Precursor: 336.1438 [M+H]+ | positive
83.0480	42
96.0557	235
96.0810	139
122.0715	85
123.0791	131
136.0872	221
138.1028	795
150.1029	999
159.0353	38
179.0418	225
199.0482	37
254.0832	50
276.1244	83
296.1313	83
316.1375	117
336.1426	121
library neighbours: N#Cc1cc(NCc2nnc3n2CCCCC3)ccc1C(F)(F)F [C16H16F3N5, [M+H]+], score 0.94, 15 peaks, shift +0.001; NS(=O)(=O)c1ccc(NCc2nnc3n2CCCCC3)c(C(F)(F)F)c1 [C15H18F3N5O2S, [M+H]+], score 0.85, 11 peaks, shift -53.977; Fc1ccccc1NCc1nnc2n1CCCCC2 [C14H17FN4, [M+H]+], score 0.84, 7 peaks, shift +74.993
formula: C16H16F3N5
fragments: 179.0418 C9H5F2N2+, 150.1029 C8H12N3+, 138.1028 C7H12N3+, 136.0872 C7H10N3+, 96.0557 C4H6N3+
groups: aniline nitrogen, nitrile, benzene ring, trifluoromethyl
smiles: N#Cc1ccc(C(F)(F)F)c(NCc2nnc3n2CCCCC3)c1
instrument: Bruker timsTOF Pro 2
collision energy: 40 eV
ccs: 175.7
